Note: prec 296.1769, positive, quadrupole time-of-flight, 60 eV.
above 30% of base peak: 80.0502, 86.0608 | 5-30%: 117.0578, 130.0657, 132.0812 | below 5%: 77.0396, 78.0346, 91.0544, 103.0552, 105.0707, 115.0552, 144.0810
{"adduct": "[M+H]+", "candidate_formulas": "C8H22FN9S (-2.3 ppm), C10H23ClFN7 (+3.0 ppm), C18H21N3O (+3.9 ppm), C8H19F2N9O (+5.3 ppm), C14H27ClFNO2 (-6.1 ppm); 14 CHNOPSFCl formulas within 10 ppm", "formula": "C18H21N3O", "fragments": "132.0812 C9H10N+, 130.0657 C9H8N+, 117.0578 C8H7N+, 115.0552 C9H7+, 86.0608 C4H8NO+, 80.0502 C5H6N+, 78.0346 C5H4N+", "diagnostic_ions": "130.0657 = indolylmethyl (quinolinium)", "name": "3-({4-[(1H-pyrrol-3-yl)methyl]morpholin-3-yl}methyl)-1H-indole", "smiles": "c1ccc2c(CC3COCCN3Cc3cc[nH]c3)c[nH]c2c1"}
